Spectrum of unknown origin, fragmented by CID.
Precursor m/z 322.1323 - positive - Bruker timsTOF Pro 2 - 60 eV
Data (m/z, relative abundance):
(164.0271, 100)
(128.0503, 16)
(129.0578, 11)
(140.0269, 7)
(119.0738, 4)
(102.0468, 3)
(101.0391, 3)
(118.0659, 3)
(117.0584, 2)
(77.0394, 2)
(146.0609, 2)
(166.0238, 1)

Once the [M+H]+ adduct is accounted for, M = 322.1323 - 1.0073 = 321.1250 Da.
Elemental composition C16H20ClN3O2 (+1.9 ppm, RDBE 8), picked from 45 formulas within 10 ppm.
Can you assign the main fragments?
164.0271 C9H7ClN+, loss of C7H14N2O2
140.0269 C7H7ClN+, loss of C9H14N2O2
129.0578 C9H7N+, loss of C7H14ClN2O2
128.0503 C9H6N+, loss of C7H15ClN2O2
119.0738 C8H9N+, loss of C8H12ClN2O2
Note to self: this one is CCNc1ccc(Cl)cc1C(=O)N1CCN(C2CC2)C(=O)C1, C16H20ClN3O2.
